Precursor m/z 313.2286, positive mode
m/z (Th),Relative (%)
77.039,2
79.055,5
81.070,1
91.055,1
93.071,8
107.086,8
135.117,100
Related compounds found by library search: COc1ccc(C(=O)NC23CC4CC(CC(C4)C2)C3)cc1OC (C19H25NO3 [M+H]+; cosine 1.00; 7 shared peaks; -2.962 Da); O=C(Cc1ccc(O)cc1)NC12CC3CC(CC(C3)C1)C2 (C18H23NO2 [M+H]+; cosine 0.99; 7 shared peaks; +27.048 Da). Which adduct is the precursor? [M+H]+. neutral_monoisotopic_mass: 312.2202. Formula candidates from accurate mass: C17H29FN2O2 (+0.1 ppm), C19H33ClO (-2.1 ppm), C20H28N2O (+3.7 ppm), C9H28N8O4 (-6.5 ppm), C13H25FN8 (+8.7 ppm); 12 CHNOPSFCl formulas within 10 ppm. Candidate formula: C20H28N2O. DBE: 8. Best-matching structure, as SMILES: Cc1ccc(CNC(=O)CNC23CC4CC(CC(C4)C2)C3)cc1. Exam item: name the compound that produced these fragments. 2-[(adamantan-1-yl)amino]-N-[(4-methylphenyl)methyl]acetamide. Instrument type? Bruker timsTOF Pro 2. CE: 40 eV. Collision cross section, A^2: 185.0.
